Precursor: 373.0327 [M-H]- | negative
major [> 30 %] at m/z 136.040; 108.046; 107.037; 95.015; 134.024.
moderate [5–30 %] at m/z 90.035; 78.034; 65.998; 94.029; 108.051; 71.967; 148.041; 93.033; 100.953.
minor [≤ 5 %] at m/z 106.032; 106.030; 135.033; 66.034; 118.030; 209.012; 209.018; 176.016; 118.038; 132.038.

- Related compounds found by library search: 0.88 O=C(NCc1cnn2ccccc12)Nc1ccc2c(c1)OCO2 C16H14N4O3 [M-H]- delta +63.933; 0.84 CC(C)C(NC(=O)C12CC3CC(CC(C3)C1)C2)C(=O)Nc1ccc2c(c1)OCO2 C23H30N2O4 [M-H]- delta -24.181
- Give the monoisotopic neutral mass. 374.0395
- Formulas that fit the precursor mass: C17H14N2O4S2 (+1.3 ppm), C19H16Cl2N2S (-3.1 ppm), C15H17ClFN2O2PS (-5.7 ppm); 194 CHNOPSFCl formulas within 10 ppm
- State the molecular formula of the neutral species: C17H14N2O4S2
- Compute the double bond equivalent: 12
- Suggested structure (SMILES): O=C(CSCc1csc(-c2ccco2)n1)Nc1ccc2c(c1)OCO2
- MS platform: Bruker timsTOF Pro 2
- Collision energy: 60 eV
- Collision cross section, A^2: 191.8
